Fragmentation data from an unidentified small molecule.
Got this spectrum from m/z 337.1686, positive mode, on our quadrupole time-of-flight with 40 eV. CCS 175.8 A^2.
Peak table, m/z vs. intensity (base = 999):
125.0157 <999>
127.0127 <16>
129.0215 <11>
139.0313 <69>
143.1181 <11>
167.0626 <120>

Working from [M+H]+: M = 337.1686 - 1.0073 = 336.1613 Da.
Taking C18H25ClN2O2 from the 45 candidates at 10 ppm (+2.6 ppm error, RDBE 7).
Proposed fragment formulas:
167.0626 C10H12Cl+, loss of C8H14N2O2
125.0157 C7H6Cl+, loss of C11H20N2O2; chlorobenzyl
It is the C18H25ClN2O2 compound drawn as O1CCN(C)C2CN(C(=O)C(C)(C)Cc3cccc(Cl)c3)CC12.
Without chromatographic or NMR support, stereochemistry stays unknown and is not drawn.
